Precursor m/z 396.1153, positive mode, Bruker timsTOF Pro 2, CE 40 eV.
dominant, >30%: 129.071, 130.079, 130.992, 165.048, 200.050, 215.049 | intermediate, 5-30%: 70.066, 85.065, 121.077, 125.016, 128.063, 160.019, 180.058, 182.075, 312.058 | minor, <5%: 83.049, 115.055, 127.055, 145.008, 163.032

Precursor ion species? [M+H]+
Molecule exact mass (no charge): 395.1070
Major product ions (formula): 165.048 C8H9N2S+, 130.992 C3H3N2O2S+, 130.079 C10H10+
Write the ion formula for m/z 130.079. C10H10+
Empirical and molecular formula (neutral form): C18H22ClN3O3S
Structural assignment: O=S(=O)(c1cnn(C2CCOCC2)c1)N1CCCC1c1ccccc1Cl
Name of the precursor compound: 4-{[2-(2-chlorophenyl)pyrrolidin-1-yl]sulfonyl}-1-(oxan-4-yl)-1H-pyrazole
